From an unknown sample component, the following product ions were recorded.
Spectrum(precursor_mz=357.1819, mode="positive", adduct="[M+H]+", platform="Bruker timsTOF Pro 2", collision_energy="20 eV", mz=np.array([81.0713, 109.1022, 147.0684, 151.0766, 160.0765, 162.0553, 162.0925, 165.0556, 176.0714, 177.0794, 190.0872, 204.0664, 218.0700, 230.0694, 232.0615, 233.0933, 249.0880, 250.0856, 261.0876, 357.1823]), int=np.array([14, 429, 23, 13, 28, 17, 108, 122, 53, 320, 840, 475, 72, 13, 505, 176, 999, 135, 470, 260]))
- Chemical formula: C20H24N2O4
- Annotated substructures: amide, methoxy, benzene ring
- Annotated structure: C(NC(=O)c1cc(-c2cc(OC)ccc2OC)on1)C1(C2CC2)CCC1
